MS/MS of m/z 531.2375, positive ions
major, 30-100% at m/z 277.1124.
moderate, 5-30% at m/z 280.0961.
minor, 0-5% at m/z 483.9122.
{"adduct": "[2M+Na]+", "neutral_mass": "254.1231", "formula": "C13H16F2N2O", "precursor_ion": "C26H32F4N4NaO2+", "fragments": "277.1124 C13H16F2N2NaO+", "instrument": "Bruker timsTOF Pro 2", "collision_energy": "stepped 20/40/60 eV", "ccs": "241.4"}
